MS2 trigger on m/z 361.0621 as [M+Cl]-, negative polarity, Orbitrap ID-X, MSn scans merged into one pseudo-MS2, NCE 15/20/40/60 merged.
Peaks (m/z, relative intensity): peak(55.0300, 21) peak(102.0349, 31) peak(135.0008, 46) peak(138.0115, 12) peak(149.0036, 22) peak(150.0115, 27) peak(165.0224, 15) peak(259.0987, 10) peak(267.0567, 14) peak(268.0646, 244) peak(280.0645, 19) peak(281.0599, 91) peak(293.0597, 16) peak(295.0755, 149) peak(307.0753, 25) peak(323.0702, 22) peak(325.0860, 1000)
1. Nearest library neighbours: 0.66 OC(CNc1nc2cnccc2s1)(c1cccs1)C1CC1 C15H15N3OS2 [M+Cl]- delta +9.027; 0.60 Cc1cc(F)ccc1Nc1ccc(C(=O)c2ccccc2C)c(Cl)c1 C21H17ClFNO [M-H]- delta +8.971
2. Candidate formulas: C17H15ClN4O (-2.3 ppm), C10H12ClFN10 (+2.5 ppm), C14H15F5O3 (-4.4 ppm); 39 CHNOPSFCl formulas within 5 ppm
3. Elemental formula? C17H15ClN4O
4. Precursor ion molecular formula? C17H15Cl2N4O-
5. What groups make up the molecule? alcohol, benzene ring, aryl chloride
6. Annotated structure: c1cc(-c2nnc(-c3ccccc3)nc2NCCO)ccc1Cl
